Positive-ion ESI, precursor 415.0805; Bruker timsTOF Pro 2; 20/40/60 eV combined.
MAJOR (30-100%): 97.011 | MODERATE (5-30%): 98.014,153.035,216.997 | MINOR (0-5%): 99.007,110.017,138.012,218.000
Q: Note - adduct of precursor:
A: [M+H]+
Q: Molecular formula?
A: C17H19FN2O5S2
Q: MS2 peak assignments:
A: 216.997 C8H6FO4S+, 153.035 C8H6FO2+
Q: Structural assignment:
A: s1cccc1CNC(=O)CN(CC)S(=O)(=O)c1cccc(F)c1C(=O)OC
